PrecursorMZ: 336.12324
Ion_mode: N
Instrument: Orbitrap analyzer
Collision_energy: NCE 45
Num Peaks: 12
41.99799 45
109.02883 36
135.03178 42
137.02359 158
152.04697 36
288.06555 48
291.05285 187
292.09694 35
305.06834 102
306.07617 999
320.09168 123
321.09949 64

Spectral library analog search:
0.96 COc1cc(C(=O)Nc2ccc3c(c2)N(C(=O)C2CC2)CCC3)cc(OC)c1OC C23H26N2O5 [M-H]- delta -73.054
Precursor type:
[M-H]-
What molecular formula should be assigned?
C20H19NO4
Informative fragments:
41.99799 = cyanate
SMILES:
COc1cc(C(=O)Nc2ccc3ccccc3c2)cc(OC)c1OC
